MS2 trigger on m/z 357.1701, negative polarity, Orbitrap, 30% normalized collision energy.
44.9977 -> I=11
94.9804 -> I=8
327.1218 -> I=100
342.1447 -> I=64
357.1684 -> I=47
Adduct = [M-H]-
Candidate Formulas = C14H29ClF2N4S (+1.2 ppm), C21H26O5 (-1.8 ppm), C14H31FN2O3S2 (+3.8 ppm), C15H32Cl2N2O3 (-4.5 ppm), C18H27FO6 (-5.0 ppm); 30 CHNOPSFCl formulas within 5 ppm
Formula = C21H26O5
Fragments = 342.1447 C20H22O5-; 327.1218 C19H19O5-
Groups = phenol; alcohol; methoxy; benzene ring
Smiles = COc1c2cc(c(O)c1OC)CCCCC(O)CCc1ccc(O)c-2c1
Name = Myricanol
Main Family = Myricaceae
